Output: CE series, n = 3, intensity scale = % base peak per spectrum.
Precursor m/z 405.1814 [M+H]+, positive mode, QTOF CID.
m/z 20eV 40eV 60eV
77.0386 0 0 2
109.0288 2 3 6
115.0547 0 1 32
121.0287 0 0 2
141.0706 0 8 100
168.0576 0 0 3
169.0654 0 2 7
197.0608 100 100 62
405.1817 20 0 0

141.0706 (C11H9+) becomes the base peak at high energy, while 197.0608 (C13H9O2+) holds that role at low energy.
fragments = 197.0608 C13H9O2+, 141.0706 C11H9+
formula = C24H24N2O4
name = 2-methyl-N-[1-(4-phenoxybenzoyl)piperidin-4-yl]furan-3-carboxamide
smiles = Cc1occc1C(=O)NC1CCN(C(=O)c2ccc(Oc3ccccc3)cc2)CC1
